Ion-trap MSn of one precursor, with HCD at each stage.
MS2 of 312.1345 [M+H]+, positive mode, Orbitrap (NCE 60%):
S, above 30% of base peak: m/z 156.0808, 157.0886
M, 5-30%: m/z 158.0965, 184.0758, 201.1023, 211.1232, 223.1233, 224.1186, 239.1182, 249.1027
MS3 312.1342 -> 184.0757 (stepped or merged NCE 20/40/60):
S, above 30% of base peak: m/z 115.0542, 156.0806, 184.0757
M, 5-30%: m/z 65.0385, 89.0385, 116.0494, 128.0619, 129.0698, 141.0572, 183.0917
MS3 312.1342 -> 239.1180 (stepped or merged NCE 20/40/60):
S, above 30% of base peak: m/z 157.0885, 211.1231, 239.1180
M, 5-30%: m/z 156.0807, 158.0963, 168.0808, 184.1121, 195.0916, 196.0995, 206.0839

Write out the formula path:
C17H18N3O3+ -(C5H8N2O2)-> C12H10NO+
C17H18N3O3+ -(C2H3NO2)-> C15H15N2O+
Question: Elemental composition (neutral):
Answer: C17H17N3O3
Question: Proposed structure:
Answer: Cc1ccc2nc(C)cc(C(=O)NC3CCC(=O)NC3=O)c2c1
